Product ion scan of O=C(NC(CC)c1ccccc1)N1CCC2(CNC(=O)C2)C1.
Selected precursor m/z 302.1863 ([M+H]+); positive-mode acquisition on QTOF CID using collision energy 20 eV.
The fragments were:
high (above 30% of base peak): [302.187 [C17H24N3O2+] 184.109 [C8H14N3O2+] 167.082 [C8H11N2O2+] 119.086 [C9H11+] 91.054 [C7H7+]]
mid (5-30%): [113.071 [C5H9N2O+]]
low (below 5%): [224.140 [C11H18N3O2+] 141.103 [C7H13N2O+] 124.076 [C7H10NO+]]
